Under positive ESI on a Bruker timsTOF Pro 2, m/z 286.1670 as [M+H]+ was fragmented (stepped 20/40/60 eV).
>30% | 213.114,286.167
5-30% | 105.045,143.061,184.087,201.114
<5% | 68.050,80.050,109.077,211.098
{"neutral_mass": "285.1590", "precursor_ion": "C15H20N5O+", "fragments": "213.114 C12H13N4+, 211.098 C12H11N4+, 201.114 C11H13N4+, 184.087 C11H10N3+, 109.077 C6H9N2+, 105.045 C6H5N2+", "formula": "C15H19N5O", "rdbe": "9", "groups": "amide, aniline nitrogen, pyridine, pyrimidine", "smiles": "CNC(=O)CCNc1nc(-c2ccncc2)nc(C)c1C", "name": "3-{[5,6-dimethyl-2-(pyridin-4-yl)pyrimidin-4-yl]amino}-N-methylpropanamide"}
